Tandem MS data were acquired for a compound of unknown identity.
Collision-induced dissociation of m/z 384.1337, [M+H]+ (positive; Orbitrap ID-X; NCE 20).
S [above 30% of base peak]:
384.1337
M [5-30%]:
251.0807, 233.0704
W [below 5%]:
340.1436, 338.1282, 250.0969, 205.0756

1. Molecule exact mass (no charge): 383.1270
2. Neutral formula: C23H17N3O3
3. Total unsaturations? 17
4. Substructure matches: carboxylic acid, amide, benzene ring, pyridine
5. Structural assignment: O=C(NC(C(=O)O)c1ccccc1)c1cc(-c2ccccn2)nc2ccccc12
